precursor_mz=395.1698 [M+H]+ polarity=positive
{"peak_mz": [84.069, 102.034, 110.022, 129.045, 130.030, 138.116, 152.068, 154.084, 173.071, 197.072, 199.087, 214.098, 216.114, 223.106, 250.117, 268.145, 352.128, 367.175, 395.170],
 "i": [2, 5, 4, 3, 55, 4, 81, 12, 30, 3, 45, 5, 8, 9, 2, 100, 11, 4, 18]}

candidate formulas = C16H30F4O2S2 (+0.5 ppm), C19H21F3N4O2 (+2.2 ppm), C18H29Cl2FN2O2 (+8.9 ppm); 124 CHNOPSFCl formulas within 10 ppm
formula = C19H21F3N4O2
smiles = N#Cc1ccccc1C(=O)N1CCN(C2CCCN(CC(F)(F)F)C2=O)CC1
name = 2-{4-[2-oxo-1-(2,2,2-trifluoroethyl)piperidin-3-yl]piperazine-1-carbonyl}benzonitrile
instrument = Bruker timsTOF Pro 2
collision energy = 40 eV
ccs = 186.9
